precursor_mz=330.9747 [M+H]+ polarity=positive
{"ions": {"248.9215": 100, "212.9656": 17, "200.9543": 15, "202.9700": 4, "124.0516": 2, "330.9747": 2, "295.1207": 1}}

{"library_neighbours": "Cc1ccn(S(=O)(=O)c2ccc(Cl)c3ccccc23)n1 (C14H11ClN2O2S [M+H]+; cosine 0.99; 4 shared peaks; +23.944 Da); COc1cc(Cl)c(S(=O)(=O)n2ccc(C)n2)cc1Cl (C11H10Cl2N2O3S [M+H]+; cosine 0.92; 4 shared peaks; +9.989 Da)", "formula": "C11H11BrN2O3S", "smiles": "COc1cc(S(=O)(=O)n2ccc(C)n2)ccc1Br", "instrument": "Orbitrap ID-X", "collision_energy": "NCE 20"}
